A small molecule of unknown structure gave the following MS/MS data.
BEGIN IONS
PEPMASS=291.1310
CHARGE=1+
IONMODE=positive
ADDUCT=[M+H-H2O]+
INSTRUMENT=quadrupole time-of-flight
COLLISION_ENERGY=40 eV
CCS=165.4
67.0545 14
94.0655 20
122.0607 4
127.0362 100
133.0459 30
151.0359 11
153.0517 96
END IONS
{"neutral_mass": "308.1336", "precursor_ion": "C16H17F2N2O+", "fragments": "153.0517 C9H7F2+, 151.0359 C9H5F2+, 127.0362 C7H5F2+, 122.0607 C7H8NO+, 94.0655 C6H8N+, 67.0545 C5H7+", "formula": "C16H18F2N2O2", "rdbe": "8", "groups": "amide, alcohol, nitrile, benzene ring, aryl fluoride", "name": "1-cyano-N-[3-(2,4-difluorophenyl)-2-hydroxypropyl]cyclopentane-1-carboxamide", "smiles": "N#CC1(C(=O)NCC(O)Cc2ccc(F)cc2F)CCCC1"}
